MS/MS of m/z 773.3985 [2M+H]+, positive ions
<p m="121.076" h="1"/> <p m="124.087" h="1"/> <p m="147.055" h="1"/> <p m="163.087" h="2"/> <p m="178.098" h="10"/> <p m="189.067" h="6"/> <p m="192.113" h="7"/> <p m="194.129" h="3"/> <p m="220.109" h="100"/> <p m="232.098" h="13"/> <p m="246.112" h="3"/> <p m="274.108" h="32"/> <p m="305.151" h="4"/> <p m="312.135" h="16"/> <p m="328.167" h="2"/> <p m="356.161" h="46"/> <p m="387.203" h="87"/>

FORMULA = C20H26N4O4
FRAGMENTS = 387.203 C20H27N4O4+; 356.161 C19H22N3O4+; 312.135 C17H18N3O3+; 232.098 C13H14NO3+; 220.109 C11H14N3O2+
SMILES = CCOc1ccc(NC(=O)C2CCC(=O)N(C)C2c2cnn(C)c2)cc1OC
NAME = N-(4-ethoxy-3-methoxyphenyl)-1-methyl-2-(1-methyl-1H-pyrazol-4-yl)-6-oxopiperidine-3-carboxamide
INSTRUMENT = Bruker timsTOF Pro 2
COLLISION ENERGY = stepped 20/40/60 eV
CCS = 281.5
